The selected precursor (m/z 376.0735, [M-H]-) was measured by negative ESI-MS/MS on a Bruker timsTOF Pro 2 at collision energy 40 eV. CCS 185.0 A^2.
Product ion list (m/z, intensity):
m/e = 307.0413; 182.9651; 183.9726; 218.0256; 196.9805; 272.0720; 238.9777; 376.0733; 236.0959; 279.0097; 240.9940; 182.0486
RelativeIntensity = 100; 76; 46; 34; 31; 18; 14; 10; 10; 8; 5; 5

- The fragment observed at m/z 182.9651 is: C8H3Cl2N-
- Determine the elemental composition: C17H17Cl2N5O
- 2D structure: O=C(c1cc2c(Cl)c(Cl)ccc2[nH]1)N1CCCC(Cn2ccnn2)C1
